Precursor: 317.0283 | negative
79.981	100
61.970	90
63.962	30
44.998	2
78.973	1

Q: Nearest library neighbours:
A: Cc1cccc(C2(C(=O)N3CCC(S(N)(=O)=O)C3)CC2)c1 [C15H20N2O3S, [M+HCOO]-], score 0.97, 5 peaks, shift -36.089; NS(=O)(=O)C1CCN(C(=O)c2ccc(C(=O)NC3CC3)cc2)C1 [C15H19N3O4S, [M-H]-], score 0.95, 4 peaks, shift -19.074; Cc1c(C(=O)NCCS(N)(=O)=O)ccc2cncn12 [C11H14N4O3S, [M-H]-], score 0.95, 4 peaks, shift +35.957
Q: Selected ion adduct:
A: [M-H]-
Q: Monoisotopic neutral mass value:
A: 318.0354
Q: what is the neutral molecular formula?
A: C11H12ClFN4O2S
Q: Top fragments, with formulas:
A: 79.981 H2NO2S-, 63.962 O2S-, 61.970 NOS-
Q: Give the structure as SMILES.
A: NS(=O)(=O)CCc1cn(Cc2ccc(F)c(Cl)c2)nn1
Q: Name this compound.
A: 2-{1-[(3-chloro-4-fluorophenyl)methyl]-1H-1,2,3-triazol-4-yl}ethane-1-sulfonamide
Q: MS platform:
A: Orbitrap ID-X
Q: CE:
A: NCE 60%
